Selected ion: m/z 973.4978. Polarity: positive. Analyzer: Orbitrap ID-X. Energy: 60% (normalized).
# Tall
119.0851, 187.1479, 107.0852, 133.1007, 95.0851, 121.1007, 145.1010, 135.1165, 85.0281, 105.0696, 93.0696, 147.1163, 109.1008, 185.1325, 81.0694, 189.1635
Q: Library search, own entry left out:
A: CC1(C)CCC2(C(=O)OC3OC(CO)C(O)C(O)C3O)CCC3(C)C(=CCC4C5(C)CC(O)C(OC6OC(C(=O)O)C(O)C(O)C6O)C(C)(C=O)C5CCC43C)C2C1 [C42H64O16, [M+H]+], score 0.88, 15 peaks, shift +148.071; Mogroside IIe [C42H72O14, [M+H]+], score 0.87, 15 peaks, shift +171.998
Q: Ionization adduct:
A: [M+H]+
Q: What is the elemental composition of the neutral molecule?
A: C48H76O20
Q: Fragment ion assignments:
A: 85.0281 C4H5O2+; 81.0694 C6H9+
Q: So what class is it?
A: Lipids and lipid-like molecules / Steroids and steroid derivatives
Q: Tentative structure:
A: C1(OC2C(CO)OC(OCC3OC(OC(=O)C45CCC(C(=C)C)C4C4CC(O)C6C7(C)C(CC(=O)O)OC(C)(C)C7CCC6(C)C4(C)CC5)C(O)C(O)C3O)C(O)C2O)OC(C)C(O)C(O)C1O
Q: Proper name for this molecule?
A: Isochiisanoside
Q: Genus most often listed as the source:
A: Eleutherococcus
